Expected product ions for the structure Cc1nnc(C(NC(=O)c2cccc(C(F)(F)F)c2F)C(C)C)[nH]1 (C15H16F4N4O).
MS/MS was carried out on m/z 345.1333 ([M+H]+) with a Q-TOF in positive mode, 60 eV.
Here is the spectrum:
strong (>30%): 191.0124 163.0174 138.1029 123.0792 110.0716 97.0638 96.0560
medium (5-30%): 122.0718 84.0562 82.0657 82.0531
weak (<5%): 143.0106 81.0456 80.0500
Ion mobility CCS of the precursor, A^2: 177.8
